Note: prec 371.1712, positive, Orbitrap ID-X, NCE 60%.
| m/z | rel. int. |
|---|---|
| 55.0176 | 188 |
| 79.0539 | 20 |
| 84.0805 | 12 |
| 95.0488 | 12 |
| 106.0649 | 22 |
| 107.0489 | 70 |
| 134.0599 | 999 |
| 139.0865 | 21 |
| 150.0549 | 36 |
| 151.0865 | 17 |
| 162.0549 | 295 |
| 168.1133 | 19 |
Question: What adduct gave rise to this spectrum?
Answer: [M+H]+
Question: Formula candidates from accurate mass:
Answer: C19H22N4O4 (-0.5 ppm), C16H31FO4S2 (-2.3 ppm), C12H22N10O2S (-2.3 ppm), C20H18N8 (-4.1 ppm), C16H29ClF2N2OS (-4.8 ppm); 40 CHNOPSFCl formulas within 5 ppm
Question: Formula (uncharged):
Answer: C19H22N4O4
Question: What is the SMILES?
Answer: n1oc(C2CCCN(C(=O)CCN3C(=O)COc4ccccc43)C2)nc1C
